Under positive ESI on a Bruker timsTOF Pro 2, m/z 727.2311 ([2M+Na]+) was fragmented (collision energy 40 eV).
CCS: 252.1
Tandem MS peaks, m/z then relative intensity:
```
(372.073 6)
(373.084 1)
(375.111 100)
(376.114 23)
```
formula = C20H17FN2O3
rdbe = 13
